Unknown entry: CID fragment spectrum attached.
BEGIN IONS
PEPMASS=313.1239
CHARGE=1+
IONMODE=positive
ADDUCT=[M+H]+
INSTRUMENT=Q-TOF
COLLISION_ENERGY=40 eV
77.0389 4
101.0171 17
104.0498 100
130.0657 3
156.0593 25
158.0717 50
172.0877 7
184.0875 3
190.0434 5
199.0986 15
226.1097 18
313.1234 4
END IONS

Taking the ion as [M+H]+, the neutral mass is 313.1239 - 1.0073 = 312.1166 Da.
With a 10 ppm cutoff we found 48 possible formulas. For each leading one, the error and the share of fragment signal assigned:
C12H17FN6OS -0.8 ppm, 93%
C15H16N6S +2.9 ppm, 100%
C14H21ClN4S -3.0 ppm, 93%
C13H18FN4O2P +4.8 ppm, 100%
C12H14F2N6O2 +6.4 ppm, 86%
Rather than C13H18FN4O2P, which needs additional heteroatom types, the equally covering C15H16N6S is selected (+2.9 ppm, RDBE 11).
Formulas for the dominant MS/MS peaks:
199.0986 C11H11N4+, loss of C4H6N2S
172.0877 C10H10N3+, loss of C5H7N3S
158.0717 C9H8N3+, loss of C6H9N3S
156.0593 C6H10N3S+, loss of C9H7N3
101.0171 C3H5N2S+, loss of C12H12N4
Each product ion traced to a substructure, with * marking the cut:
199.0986 *N1CCn2c(nnc2-c2ccccc2)C1
101.0171 *Cc1nsc(*)n1
This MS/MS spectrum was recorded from CCc1nsc(N2CCn3c(nnc3-c3ccccc3)C2)n1, which has the formula C15H16N6S.
